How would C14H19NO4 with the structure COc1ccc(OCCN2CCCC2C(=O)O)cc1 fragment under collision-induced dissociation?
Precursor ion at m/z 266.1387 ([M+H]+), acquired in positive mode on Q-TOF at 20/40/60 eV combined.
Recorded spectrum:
STRONG, above 30% of base peak | 142.087 [C7H12NO2+] 220.134 [C13H18NO2+] 266.139 [C14H20NO4+]
MEDIUM, 5-30% | 70.066 [C4H8N+] 96.081 [C6H10N+] 97.089 [C6H11N+] 151.076 [C9H11O2+]
WEAK, below 5% | 82.066 [C5H8N+] 91.055 [C7H7+] 114.056 [C5H8NO2+]
CCS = 163.2
